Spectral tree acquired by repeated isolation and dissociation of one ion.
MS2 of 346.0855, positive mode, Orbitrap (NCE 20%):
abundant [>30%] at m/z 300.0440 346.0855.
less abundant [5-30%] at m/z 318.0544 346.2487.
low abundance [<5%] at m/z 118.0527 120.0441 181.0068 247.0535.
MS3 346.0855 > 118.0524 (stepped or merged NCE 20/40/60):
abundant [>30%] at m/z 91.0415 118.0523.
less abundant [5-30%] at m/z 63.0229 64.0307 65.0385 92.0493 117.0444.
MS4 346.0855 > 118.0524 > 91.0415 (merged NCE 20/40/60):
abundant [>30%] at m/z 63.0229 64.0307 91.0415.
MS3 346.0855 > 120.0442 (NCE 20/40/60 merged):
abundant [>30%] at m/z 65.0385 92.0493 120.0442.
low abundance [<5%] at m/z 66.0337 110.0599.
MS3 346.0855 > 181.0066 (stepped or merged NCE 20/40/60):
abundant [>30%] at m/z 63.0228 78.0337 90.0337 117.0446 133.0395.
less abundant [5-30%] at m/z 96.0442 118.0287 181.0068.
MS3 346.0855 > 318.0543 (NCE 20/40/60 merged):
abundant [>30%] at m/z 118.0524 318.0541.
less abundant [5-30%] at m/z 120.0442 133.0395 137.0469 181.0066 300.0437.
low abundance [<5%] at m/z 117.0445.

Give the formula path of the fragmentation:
C16H16N3O4S+ -(C9H10NO4S)-> C7H6N2+ -(CHN)-> C6H5N+
C16H16N3O4S+ -(C9H10N2O3S)-> C7H6NO+
C16H16N3O4S+ -(C9H11NO2)-> C7H5N2O2S+
C16H16N3O4S+ -(C2H4)-> C14H12N3O4S+
- What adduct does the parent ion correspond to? [M+H]+
- Formula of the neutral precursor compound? C16H15N3O4S
- Best-matching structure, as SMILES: CCOC(=O)c1ccc(NS(=O)(=O)c2c[nH]c3ncccc23)cc1
